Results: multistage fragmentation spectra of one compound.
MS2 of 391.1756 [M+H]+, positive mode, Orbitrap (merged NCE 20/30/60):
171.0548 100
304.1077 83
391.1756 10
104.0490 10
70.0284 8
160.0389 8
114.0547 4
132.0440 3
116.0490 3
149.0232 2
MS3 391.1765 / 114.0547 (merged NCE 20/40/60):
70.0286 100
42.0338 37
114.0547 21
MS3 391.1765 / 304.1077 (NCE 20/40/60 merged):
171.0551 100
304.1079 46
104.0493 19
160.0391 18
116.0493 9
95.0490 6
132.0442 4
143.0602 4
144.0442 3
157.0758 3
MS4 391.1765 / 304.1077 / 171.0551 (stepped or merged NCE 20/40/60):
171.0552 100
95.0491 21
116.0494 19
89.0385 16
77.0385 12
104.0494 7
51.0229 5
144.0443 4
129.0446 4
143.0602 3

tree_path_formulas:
C22H23N4O3+, minus C17H15N3O gives C5H8NO2+
C22H23N4O3+, minus C4H9NO gives C18H14N3O2+, minus C8H7NO gives C10H7N2O+
1. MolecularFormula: C22H22N4O3
2. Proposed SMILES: Cc1c(NC(=O)c2cnn(-c3ccccc3)c2)cccc1C(=O)N1CCOCC1
